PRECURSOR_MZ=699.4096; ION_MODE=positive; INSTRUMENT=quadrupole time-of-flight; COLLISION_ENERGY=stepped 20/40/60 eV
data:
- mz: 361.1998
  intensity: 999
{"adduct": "[2M+Na]+", "neutral_mass": "338.2107", "formula": "C20H26N4O"}
